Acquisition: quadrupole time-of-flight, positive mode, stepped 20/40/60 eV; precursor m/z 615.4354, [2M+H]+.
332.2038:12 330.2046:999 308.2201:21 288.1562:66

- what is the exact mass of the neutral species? 307.2147
- What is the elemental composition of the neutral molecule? C18H29NO3
- Suggested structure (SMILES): C1C(CC(=O)OC(C)C)CCCN1C(=O)CC1=CCCCC1
